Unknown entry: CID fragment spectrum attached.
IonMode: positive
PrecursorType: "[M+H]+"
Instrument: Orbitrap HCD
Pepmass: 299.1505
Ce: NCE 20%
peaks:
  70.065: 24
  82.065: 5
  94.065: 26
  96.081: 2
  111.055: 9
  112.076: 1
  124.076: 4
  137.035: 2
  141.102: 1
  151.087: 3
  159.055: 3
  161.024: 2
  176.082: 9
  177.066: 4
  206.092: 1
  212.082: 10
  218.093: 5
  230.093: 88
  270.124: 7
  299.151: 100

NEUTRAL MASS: 298.1430
PRECURSOR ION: C16H19N4O2+
FRAGMENTS: 230.093 C12H12N3O2+, 212.082 C12H10N3O+, 176.082 C9H10N3O+, 94.065 C6H8N+, 70.065 C4H8N+
DIAGNOSTIC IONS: 70.065 = pyrrolinium (proline/pyrrolidine immonium)
FORMULA: C16H18N4O2
RDBE: 10
GROUPS: amide; secondary amine; benzene ring; pyrrolidine
SMILES: O=C(Cc1noc(C2CC23CCNC3)n1)Nc1ccccc1
